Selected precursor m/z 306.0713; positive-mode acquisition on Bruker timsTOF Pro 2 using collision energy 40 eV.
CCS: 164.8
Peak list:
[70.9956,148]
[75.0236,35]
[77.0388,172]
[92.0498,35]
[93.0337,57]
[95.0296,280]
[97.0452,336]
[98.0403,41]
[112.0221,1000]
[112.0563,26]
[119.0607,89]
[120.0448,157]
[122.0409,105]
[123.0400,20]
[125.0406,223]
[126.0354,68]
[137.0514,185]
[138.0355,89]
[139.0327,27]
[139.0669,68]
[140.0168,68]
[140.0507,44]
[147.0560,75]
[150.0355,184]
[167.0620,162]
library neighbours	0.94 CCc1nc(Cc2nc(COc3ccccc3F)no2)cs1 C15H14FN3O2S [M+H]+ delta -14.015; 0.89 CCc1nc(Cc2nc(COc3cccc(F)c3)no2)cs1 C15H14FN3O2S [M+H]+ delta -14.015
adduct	[M+H]+
formula	C14H12FN3O2S
fragments	112.0221 C5H6NS+; 97.0452 C6H6F+; 95.0296 C6H4F+
diagnostic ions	77.0388 = phenyl
rdbe	10
groups	benzene ring, thiazole, aryl fluoride
smiles	n1c(COc2ccccc2F)noc1Cc1csc(C)n1
